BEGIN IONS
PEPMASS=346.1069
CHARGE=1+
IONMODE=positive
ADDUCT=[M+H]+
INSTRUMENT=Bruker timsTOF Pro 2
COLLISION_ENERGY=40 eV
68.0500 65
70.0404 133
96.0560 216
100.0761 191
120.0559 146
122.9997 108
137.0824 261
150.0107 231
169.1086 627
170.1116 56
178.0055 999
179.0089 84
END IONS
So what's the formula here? C16H16ClN5O2
Structure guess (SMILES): C1C(OC)CN(C(=O)c2cc3ccc(Cl)cc3[nH]2)C1c1ncn[nH]1
